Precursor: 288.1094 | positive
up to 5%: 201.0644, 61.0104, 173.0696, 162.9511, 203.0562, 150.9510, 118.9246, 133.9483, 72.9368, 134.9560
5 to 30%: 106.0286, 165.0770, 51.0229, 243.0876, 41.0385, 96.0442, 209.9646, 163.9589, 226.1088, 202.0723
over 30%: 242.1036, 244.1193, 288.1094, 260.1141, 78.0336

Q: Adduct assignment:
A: [M+H]+
Q: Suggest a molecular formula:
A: C13H13N5O3
Q: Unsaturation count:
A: 10
Q: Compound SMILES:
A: Cc1nnc(NC(=O)c2ccc(C(=O)O)nc2)n1C1CC1
Q: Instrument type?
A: Orbitrap ID-X, MSn scans merged into one pseudo-MS2
Q: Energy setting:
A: merged NCE 20/30/40/60
